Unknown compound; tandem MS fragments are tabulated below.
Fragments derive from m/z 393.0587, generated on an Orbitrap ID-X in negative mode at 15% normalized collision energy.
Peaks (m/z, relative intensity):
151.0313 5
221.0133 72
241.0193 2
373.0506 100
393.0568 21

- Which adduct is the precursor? [M-H]-
- Suggest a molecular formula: C15H12F2N6O3S
- Output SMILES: Nc1nc(Nc2ccc(S(N)(=O)=O)cc2)nn1C(=O)c1c(F)cccc1F
